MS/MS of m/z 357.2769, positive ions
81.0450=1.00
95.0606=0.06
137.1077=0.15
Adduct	[M+H]+
Formula	C20H32N6
Precursor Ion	C20H33N6+
Fragments	137.1077 C8H13N2+, 95.0606 C5H7N2+, 81.0450 C4H5N2+
Groups	secondary amine; tertiary amine; piperidine; imidazole; pyrazole
Smiles	C(c1nccn1C)N(Cc1cnn(C(C)(C)C)c1)C1CC12CCNCC2
Instrument	Bruker timsTOF Pro 2
Collision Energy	40 eV
Ccs	190.4
